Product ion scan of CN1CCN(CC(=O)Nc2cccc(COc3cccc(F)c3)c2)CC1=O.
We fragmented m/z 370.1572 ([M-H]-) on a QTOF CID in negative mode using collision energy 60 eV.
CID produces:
mz_values = np.array([91.0192,105.0588,111.0254,124.0323,132.0450,146.0611,195.0684,215.0752,216.0834])
intensity_values = np.array([78,457,999,23,57,51,33,38,203])
CCS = 199.0
